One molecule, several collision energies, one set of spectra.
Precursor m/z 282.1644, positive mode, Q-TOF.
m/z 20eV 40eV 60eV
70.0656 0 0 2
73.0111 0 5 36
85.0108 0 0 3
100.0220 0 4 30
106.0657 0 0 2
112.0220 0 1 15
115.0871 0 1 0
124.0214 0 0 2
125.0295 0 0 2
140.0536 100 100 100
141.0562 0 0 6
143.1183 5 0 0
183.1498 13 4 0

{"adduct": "[M+H]+", "formula": "C14H23N3OS", "smiles": "Cc1cnc(C(C)(C)NCC(=O)NC2CCCC2)s1"}
